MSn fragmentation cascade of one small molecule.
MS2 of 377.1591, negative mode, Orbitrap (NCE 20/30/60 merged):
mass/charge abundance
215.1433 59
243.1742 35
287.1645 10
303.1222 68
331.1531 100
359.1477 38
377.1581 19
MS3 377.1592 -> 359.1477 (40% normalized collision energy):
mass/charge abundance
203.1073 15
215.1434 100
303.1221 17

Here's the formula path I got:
C20H25O7- -(H2O)-> C20H23O6-
- Adduct: [M+HCOO]-
- Suggest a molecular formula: C19H24O5
- Resolved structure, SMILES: C=C1CC23CC1CCC2C12OC(=O)C(C)(CCC1O)C2C3C(=O)O
- Name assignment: Gibberellin A61
- Where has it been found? Prunus persica, Eriobotrya japonica
